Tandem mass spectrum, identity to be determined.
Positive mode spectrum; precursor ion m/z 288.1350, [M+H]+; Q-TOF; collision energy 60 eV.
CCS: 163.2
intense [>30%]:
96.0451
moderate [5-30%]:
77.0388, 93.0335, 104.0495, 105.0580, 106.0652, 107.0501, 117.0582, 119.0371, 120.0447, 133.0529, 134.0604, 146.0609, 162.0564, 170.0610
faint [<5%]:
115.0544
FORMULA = C15H17N3O3
SMILES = CNC(=O)C1CN(Cc2cnc(C)o2)c2ccccc2O1
